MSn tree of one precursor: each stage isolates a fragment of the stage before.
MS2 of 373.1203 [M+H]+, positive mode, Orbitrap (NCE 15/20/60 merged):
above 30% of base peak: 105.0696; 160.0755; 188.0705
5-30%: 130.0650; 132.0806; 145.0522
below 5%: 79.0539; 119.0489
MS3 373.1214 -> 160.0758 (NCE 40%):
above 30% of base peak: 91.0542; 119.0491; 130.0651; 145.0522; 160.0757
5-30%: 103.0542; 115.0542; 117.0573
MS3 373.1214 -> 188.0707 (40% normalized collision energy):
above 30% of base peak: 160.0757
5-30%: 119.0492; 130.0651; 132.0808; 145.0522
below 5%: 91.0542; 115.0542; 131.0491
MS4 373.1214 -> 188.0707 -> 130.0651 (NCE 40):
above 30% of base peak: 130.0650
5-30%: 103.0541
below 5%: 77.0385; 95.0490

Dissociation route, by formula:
C19H21N2O4S+ -(C9H11NO3S)-> C10H10NO+
C19H21N2O4S+ -(C8H11NO2S)-> C11H10NO2+ -(C2H2O2)-> C9H8N+
1. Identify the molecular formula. C19H20N2O4S
2. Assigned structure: c1(C)ccccc1CS(=O)(=O)NC(=O)CN1CCc2ccccc2C1=O
